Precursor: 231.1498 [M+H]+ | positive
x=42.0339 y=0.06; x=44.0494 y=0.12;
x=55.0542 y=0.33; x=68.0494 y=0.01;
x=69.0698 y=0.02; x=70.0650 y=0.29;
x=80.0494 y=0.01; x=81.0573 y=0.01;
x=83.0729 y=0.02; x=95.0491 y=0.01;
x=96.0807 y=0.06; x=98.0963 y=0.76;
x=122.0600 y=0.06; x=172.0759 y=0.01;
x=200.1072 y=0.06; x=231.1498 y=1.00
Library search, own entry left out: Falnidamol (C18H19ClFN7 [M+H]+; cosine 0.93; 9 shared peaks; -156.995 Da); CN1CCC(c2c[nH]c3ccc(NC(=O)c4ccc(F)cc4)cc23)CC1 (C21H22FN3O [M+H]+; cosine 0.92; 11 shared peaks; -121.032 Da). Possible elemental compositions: C11H19FN2O2 (-2.3 ppm), C14H18N2O (+2.7 ppm), C12H23O2P (-4.5 ppm). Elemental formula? C14H18N2O. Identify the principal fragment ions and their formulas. 98.0963 C6H12N+; 70.0650 C4H8N+; 55.0542 C4H7+. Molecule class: Indoles and derivatives / Hydroxyindoles. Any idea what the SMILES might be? c1(O)ccc2[nH]cc(C3CCN(C)CC3)c2c1. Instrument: Orbitrap ID-X, MSn scans merged into one pseudo-MS2. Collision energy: NCE 20/40/45/60 merged.
